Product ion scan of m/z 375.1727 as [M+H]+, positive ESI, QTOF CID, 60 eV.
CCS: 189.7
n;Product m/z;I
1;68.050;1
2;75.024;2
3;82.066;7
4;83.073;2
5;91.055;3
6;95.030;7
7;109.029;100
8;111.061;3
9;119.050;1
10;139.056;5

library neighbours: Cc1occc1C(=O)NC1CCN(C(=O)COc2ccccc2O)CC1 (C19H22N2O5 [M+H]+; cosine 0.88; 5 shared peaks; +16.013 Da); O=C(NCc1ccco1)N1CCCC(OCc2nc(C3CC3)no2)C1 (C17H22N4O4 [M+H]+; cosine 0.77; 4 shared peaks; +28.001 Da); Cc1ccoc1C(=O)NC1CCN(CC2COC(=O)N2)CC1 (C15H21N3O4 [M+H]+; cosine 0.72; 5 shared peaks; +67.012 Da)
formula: C20H23FN2O4
fragments: 139.056 C8H8FO+, 111.061 C7H8F+, 95.030 C6H4F+, 91.055 C7H7+, 82.066 C5H8N+
groups: amide; benzene ring; piperidine; furan; aryl fluoride
smiles: O=C(NC1CCN(C(=O)C(C)Oc2cccc(F)c2)CC1)c1ccoc1C
